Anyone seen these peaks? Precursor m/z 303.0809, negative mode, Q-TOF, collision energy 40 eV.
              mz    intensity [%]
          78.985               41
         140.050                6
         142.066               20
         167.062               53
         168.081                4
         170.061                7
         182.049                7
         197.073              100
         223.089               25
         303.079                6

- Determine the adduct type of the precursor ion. [M-H]-
- Possible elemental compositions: C15H16N2O3S (0.0 ppm), C10H23Cl2N2O2P (+2.5 ppm), C17H17ClO3 (+5.1 ppm); 61 CHNOPSFCl formulas within 10 ppm
- What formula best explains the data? C15H16N2O3S
- Top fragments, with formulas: 197.073 C12H9N2O-; 167.062 C11H7N2-; 78.985 CH3O2S-
- What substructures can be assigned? amide, sulfone, benzene ring
- Proposed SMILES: c1[nH]cc(C(=O)N2CC(S(C)(=O)=O)C2)c1-c1ccccc1
